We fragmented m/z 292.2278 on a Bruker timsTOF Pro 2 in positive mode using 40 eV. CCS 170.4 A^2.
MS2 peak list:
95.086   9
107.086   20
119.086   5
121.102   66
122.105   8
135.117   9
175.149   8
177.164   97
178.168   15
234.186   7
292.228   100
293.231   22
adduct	[M+H]+
formula	C18H29NO2
smiles	CC12CC3(C)CC(C)(C1)CC(C(=O)N1CC(CO)C1)(C2)C3
